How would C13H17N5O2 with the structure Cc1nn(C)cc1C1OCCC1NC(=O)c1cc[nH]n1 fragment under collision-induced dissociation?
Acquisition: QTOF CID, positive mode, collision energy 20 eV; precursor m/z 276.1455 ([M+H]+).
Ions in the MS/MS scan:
<peaks>
95.0242; 30
137.0713; 13
147.0922; 31
162.0672; 47
164.1186; 35
165.1028; 33
180.0775; 100
258.1348; 32
</peaks>
CCS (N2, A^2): 164.6
